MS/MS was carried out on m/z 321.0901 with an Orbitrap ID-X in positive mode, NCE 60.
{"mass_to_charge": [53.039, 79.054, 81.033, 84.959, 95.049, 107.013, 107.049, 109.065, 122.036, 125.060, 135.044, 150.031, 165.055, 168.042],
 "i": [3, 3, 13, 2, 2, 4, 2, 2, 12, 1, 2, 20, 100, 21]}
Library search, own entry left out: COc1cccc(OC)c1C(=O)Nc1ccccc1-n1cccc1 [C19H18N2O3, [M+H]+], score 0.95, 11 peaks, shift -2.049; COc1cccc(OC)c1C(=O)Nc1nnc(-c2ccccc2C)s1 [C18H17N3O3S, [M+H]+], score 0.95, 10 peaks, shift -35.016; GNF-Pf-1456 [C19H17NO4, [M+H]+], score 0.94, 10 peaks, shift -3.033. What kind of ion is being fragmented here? [M+H]+. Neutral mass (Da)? 320.0831. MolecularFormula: C15H16N2O4S. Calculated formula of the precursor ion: C15H17N2O4S+. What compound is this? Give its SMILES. COc1cccc(OC)c1C(=O)NC(=S)NCc1ccco1.
